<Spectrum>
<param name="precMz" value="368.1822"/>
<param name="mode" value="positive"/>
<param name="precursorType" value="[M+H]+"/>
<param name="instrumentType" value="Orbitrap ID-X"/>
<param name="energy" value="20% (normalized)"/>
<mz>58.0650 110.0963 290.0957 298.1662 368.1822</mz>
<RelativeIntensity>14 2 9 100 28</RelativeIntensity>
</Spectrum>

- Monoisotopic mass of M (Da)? 367.1757
- State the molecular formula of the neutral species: C18H21N7O2
- Inferred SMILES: O=C(NCC1CCCN(Cc2ncon2)C1)c1cccc(-n2cncn2)c1
